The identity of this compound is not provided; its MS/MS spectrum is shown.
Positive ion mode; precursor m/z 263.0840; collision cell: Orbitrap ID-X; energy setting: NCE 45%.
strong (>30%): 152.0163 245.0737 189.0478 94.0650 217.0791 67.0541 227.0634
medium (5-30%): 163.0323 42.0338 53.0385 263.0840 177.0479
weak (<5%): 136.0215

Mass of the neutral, [M+H]+ basis: 263.0840 - 1.0073 = 262.0767 Da
Note: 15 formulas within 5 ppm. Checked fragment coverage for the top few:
C12H16ClFO3 -1.8 ppm, 48%
C13H14N2O2S -3.3 ppm, 100%
C7H13F3N2O5 -3.6 ppm, 47%
C5H16ClFN6OS -4.4 ppm, 52%
C5H16ClFN6OS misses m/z 217.0791; C13H14N2O2S gets it as C12H13N2S+.
Top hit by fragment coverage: C13H14N2O2S [-3.3 ppm, RDBE 8]
Peak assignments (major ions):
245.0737 C13H13N2OS+, loss of water (H2O)
227.0634 C13H11N2S+, loss of two waters (H4O2)
217.0791 C12H13N2S+, loss of formic acid (or H2O + CO) (CH2O2)
189.0478 C10H9N2S+, loss of C3H6O2
163.0323 C8H7N2S+, loss of C5H8O2
94.0650 C6H8N+, loss of C7H7NO2S
67.0541 C5H7+, loss of C8H8N2O2S
53.0385 C4H5+, loss of C9H10N2O2S
42.0338 C2H4N+, loss of C11H11NO2S
Substructure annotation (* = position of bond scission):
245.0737 *C(=O)C1CCCN(c2nc3ccccc3s2)C1
217.0791 *C1CCCN(c2nc3ccccc3s2)C1
Output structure c12ccccc1nc(N1CCCC(C(=O)O)C1)s2, formula C13H14N2O2S.
